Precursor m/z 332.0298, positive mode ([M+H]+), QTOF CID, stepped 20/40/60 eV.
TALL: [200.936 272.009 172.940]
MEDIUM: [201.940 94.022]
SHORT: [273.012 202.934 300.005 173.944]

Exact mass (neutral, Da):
331.0219
Key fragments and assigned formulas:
272.009 C11H12BrFNO+, 200.936 C7H3BrFO+, 172.940 C6H3BrF+, 94.022 C6H3F+
Molecular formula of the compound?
C13H15BrFNO3
Degrees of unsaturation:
6
Groups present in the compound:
ester; amide; methoxy; benzene ring; aryl fluoride; aryl bromide
Structure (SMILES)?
CCC(C)(NC(=O)c1cc(F)ccc1Br)C(=O)OC
